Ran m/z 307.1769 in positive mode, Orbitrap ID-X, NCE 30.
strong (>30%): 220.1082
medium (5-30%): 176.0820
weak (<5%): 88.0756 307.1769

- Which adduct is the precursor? [M+H]+
- Mass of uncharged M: 306.1692
- Formula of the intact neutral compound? C15H22N4O3
- Formula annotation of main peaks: 220.1082 C11H14N3O2+, 176.0820 C9H10N3O+, 88.0756 C4H10NO+
- Which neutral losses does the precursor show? C4H9NO (morpholine) to 220.1082
- Structure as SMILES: Cc1nc(N2CCOCC2)ccc1NC(=O)N1CC(CO)C1
